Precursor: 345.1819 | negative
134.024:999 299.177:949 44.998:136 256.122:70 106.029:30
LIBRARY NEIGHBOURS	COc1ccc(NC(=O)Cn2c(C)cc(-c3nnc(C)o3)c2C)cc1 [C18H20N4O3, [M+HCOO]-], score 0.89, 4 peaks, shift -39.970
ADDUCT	[M+HCOO]-
CANDIDATE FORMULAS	C18H24N2O2 (-0.3 ppm), C15H28ClF3 (+1.8 ppm), C13H24F4N2O (+4.1 ppm); 11 CHNOPSFCl formulas within 5 ppm
FORMULA	C18H24N2O2
FRAGMENTS	299.177 C18H23N2O2-; 256.122 C15H16N2O2-; 134.024 C7H4NO2-
SMILES	O(c1ccc(NC(=O)C(C(C)C)n2cccc2)cc1)C(C)C
INSTRUMENT	Orbitrap ID-X
COLLISION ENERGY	NCE 15/20/60 merged
